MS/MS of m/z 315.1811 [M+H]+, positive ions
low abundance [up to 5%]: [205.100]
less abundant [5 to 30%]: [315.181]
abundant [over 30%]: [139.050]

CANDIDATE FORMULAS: C9H26N6O4S (+0.6 ppm), C17H22N4O2 (-1.4 ppm), C8H24FN8O2P (-1.8 ppm), C10H27FN6S2 (+5.0 ppm); 16 CHNOPSFCl formulas within 5 ppm
FORMULA: C17H22N4O2
FRAGMENTS: 139.050 C6H7N2O2+
GROUPS: amide, methoxy, tertiary amine, benzene ring, piperazine, pyrazole
SMILES: COc1nn(C)cc1C(=O)N1CCN(Cc2ccccc2)CC1
INSTRUMENT: Orbitrap ID-X
COLLISION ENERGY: NCE 20%
